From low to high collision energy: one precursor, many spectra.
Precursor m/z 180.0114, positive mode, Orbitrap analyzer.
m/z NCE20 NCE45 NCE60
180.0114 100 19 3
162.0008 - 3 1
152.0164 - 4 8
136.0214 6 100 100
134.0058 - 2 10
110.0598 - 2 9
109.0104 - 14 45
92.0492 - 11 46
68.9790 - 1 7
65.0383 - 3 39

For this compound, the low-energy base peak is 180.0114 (C8H6NO2S+) and the high-energy base peak is 136.0214 (C7H6NS+).
1. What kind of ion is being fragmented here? [M+H]+
2. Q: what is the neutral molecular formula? C8H5NO2S
3. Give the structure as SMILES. O=C(O)c1cc2cccnc2s1
